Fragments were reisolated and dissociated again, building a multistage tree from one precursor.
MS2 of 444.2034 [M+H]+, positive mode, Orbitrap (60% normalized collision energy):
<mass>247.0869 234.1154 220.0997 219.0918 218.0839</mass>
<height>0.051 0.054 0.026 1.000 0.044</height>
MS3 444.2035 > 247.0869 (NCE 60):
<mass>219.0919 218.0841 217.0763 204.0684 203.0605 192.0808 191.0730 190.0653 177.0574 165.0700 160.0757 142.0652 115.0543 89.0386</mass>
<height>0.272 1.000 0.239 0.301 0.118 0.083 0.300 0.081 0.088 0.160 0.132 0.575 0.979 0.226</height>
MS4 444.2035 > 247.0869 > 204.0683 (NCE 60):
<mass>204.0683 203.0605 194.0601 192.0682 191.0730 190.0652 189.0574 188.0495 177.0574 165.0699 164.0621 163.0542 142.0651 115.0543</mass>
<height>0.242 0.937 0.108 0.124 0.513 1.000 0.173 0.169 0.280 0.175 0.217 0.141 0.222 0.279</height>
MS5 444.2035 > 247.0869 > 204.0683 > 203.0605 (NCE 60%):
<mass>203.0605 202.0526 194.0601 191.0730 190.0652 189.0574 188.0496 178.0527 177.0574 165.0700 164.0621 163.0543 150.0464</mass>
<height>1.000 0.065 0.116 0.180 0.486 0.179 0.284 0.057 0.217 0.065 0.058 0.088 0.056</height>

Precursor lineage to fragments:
C25H26N5O3+ -(C9H15N3O2)-> C16H11N2O+ -(C2H3O)-> C14H8N2+ -(H)-> C14H7N2+
1. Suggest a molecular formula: C25H25N5O3
2. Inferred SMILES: Cc1ccc2nc(-c3cccnc3)cc(C(=O)N3CCCC3CC3(C)NC(=O)NC3=O)c2c1
